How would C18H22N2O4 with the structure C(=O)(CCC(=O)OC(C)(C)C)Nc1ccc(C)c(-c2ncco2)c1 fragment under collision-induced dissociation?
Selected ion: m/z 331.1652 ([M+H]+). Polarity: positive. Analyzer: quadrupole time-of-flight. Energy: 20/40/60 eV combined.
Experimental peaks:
**big peaks (> 30 %)** 130.0645 [C9H8N+], 175.0861 [C10H11N2O+], 174.0753
**mid-size peaks (5–30 %)** 257.0937 [C14H13N2O3+]
